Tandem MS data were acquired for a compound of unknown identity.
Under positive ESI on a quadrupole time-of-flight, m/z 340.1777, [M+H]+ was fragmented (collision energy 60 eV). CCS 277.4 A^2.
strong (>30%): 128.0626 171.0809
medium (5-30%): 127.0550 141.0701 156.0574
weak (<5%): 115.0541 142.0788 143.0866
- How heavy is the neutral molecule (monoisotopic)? 339.1695
- Precursor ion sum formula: C18H22N5O2+
- Base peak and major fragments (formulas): 171.0809 C12H11O+; 141.0701 C11H9+; 128.0626 C10H8+; 127.0550 C10H7+; 115.0541 C9H7+
- Looking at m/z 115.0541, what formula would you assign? C9H7+
- Anyone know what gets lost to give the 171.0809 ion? C6H11N5O
- Provide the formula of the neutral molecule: C18H21N5O2
- Propose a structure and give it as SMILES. C1CCN(c2nnnn2Cc2ccc3cc(OC)ccc3c2)CCO1
- Name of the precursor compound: 4-{1-[(6-methoxynaphthalen-2-yl)methyl]-1H-1,2,3,4-tetrazol-5-yl}-1,4-oxazepane
